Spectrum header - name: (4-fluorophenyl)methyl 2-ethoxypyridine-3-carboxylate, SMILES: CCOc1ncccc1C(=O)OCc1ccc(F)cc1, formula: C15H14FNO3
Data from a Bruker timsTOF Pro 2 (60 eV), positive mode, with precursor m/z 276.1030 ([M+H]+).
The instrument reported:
83.0294: 46
89.0391: 5 [C7H5+]
109.0456: 100 [C7H6F+]
